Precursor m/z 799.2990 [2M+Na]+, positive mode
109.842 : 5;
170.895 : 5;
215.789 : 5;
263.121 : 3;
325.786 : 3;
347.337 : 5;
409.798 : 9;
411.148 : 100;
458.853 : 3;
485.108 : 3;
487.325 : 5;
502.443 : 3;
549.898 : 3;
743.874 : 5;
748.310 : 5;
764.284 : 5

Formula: C22H20N4O3. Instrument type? Bruker timsTOF Pro 2. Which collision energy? 60 eV. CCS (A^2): 274.2.
